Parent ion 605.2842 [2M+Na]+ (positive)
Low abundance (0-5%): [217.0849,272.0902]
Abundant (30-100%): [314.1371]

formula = C16H21NO4
smiles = CC(C)Oc1ccccc1CC(=O)N1CCCC1C(=O)O
instrument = Bruker timsTOF Pro 2
collision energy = 40 eV
ccs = 227.6
